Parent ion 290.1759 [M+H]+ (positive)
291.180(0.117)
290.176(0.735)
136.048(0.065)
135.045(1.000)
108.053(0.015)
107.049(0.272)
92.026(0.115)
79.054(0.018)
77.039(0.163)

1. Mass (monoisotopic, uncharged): 289.1678
2. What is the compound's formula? C17H23NO3
3. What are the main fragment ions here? 135.045 C8H7O2+, 107.049 C7H7O+, 77.039 C6H5+
4. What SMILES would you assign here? COc1cccc(C(=O)N2CCC(C3CCOC3)CC2)c1
5. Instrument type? Bruker timsTOF Pro 2
6. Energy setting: 20/40/60 eV combined
7. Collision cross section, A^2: 173.0
